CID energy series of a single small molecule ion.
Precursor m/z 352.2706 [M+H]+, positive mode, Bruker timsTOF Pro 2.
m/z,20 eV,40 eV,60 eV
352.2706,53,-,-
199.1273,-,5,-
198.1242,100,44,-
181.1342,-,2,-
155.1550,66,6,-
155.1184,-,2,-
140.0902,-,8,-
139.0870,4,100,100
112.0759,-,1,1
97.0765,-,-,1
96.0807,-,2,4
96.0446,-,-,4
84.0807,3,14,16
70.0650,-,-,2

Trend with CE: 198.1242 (C9H16N3O2+) dominant early, 139.0870 (C7H11N2O+) dominant late.
Question: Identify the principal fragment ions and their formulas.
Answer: 198.1242 C9H16N3O2+; 155.1550 C9H19N2+; 139.0870 C7H11N2O+; 84.0807 C5H10N+
Question: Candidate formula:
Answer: C18H33N5O2
Question: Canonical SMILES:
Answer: CNC(=O)CN1CCC(NC(=O)N2CCCC(N3CCCC3)C2)CC1
